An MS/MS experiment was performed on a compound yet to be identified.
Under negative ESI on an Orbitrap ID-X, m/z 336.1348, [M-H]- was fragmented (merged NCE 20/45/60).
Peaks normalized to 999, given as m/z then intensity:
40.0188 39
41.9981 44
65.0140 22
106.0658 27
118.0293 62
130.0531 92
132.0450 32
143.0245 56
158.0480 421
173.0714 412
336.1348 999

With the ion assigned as [M-H]-, the free molecule has mass 336.1348 + 1.0073 = 337.1421.
Note: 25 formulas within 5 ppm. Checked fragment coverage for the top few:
C14H20ClN7O +0.9 ppm, 100%
C13H20N7O2P +1.4 ppm, 100%
C19H19N3O3 -1.7 ppm, 100%
Result: C19H19N3O3 (-1.7 ppm, RDBE 12). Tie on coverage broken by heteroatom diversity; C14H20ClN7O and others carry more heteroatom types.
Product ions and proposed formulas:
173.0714 C10H9N2O-, loss of C9H9NO2
158.0480 C9H6N2O-, loss of C10H12NO2
132.0450 C8H6NO-, loss of C11H12N2O2
130.0531 C8H6N2-, loss of C11H12NO3
118.0293 C7H4NO-, loss of C12H14N2O2
41.9981 CNO-, loss of C18H18N2O2; cyanate
These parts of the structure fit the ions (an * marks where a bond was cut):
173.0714 *c1cc(-c2cccc(OC)c2)n[nH]1
158.0480 *Oc1cccc(-c2cc(*)[nH]n2)c1
132.0450 *C(=O)Nc1cc(*)ccc1C
118.0293 *Nc1cc(CO)ccc1*
The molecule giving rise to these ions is COc1cccc(-c2cc(C(=O)Nc3cc(CO)ccc3C)[nH]n2)c1 (C19H19N3O3).
